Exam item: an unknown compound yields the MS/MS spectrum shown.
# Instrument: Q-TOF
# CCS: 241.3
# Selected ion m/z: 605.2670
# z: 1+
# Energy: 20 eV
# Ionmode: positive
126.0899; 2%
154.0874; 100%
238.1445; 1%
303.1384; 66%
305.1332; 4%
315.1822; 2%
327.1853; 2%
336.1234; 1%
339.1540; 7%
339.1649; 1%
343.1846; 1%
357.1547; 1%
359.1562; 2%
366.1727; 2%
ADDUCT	[2M+H]+
FORMULA	C13H22N2O4S
SMILES	O=S(C)(=O)C1(CNC(=O)C2CCCCN2C(C)=O)CC1
